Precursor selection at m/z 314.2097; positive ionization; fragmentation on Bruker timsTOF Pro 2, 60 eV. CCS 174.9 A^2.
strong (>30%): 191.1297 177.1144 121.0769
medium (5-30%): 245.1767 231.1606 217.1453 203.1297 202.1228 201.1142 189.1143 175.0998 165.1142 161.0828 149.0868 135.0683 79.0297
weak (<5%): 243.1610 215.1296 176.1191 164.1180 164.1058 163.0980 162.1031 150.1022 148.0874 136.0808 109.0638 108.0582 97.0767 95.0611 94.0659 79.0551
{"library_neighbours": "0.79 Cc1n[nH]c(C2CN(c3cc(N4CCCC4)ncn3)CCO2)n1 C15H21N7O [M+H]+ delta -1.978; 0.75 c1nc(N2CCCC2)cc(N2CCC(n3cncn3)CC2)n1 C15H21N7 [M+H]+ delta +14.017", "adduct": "[M+H]+", "neutral_mass": "313.2015", "formula": "C16H23N7", "smiles": "c1nc(N2CCCC2)cc(N2CCCC(Cn3cncn3)C2)n1"}
